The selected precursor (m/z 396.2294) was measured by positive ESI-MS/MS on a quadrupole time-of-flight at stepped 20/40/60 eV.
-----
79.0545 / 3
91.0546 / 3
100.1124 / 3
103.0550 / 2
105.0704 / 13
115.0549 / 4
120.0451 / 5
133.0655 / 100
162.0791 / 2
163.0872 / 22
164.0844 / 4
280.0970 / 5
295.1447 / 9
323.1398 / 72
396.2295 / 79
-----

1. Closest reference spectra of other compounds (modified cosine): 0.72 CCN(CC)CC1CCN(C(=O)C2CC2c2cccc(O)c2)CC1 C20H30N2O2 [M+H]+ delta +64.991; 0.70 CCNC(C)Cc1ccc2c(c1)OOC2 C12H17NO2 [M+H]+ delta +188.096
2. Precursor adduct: [M+H]+
3. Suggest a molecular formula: C23H29N3O3
4. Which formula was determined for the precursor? C23H30N3O3+
5. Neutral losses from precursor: C4H11N (diethylamine) to 323.1398
6. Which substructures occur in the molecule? amide; tertiary amine; benzene ring
7. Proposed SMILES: CCN(CC)CCNC(=O)c1ccc(NC(=O)C2OCCc3ccccc32)cc1
